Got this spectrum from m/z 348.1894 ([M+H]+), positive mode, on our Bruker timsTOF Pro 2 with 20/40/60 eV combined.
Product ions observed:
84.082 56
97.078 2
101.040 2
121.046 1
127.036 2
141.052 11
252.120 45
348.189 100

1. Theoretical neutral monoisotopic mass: 347.1809
2. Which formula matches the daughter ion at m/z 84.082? C5H10N+
3. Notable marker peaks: 84.082 = tetrahydropyridinium (piperidine type)
4. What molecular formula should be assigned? C19H23F2N3O
5. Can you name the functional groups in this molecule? amide; benzene ring; piperidine; imidazole; aryl fluoride
6. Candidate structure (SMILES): CCc1nccn1C1CCCN(C(=O)CCc2cccc(F)c2F)C1
